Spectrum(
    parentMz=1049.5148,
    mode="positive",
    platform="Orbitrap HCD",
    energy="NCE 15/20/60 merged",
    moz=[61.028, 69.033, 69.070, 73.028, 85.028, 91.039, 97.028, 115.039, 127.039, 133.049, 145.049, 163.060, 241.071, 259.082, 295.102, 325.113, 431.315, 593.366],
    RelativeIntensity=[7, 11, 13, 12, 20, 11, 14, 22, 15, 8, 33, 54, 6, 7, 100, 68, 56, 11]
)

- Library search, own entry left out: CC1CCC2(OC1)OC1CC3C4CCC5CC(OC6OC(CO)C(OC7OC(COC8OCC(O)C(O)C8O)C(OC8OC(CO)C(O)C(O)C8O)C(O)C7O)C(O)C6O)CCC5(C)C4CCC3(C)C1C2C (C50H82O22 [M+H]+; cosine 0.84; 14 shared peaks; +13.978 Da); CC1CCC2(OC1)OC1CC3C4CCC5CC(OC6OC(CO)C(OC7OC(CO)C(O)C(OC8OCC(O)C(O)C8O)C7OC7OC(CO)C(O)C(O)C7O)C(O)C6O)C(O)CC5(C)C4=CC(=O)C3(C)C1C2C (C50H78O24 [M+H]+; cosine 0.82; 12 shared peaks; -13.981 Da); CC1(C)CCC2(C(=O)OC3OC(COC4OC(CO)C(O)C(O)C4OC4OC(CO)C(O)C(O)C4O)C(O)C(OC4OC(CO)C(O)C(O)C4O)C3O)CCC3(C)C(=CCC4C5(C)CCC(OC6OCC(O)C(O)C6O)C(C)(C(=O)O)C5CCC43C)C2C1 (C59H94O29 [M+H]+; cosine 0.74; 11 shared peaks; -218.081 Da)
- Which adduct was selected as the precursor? [M+H]+
- Molecular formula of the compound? C50H80O23
- Which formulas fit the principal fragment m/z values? 431.315 C27H43O4+; 325.113 C12H21O10+; 163.060 C6H11O5+
- Total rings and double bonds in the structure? 11
- Give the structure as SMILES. CC1CCC2(OC1)OC1CC3C4CCC5CC(OC6OC(CO)C(OC7OC(CO)C(O)C(OC8OCC(O)C(O)C8O)C7OC7OC(CO)C(O)C(O)C7O)C(O)C6O)CCC5(C)C4CC(=O)C3(C)C1C2C
- Name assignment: Terrestrosin D
